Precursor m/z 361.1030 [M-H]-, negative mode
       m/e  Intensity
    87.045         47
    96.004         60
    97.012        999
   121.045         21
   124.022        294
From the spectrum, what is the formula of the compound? C18H19FN2O3S. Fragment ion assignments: 124.022 C6H6NS-; 96.004 C5H4S-; 87.045 C4H7O2-. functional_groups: ester; amide; benzene ring; thiazole; aryl fluoride. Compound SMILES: c1(C(CC(=O)OCC)NC(=O)c2scnc2C2CC2)ccc(F)cc1. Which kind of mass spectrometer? Bruker timsTOF Pro 2. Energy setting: 40 eV. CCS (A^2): 186.9.
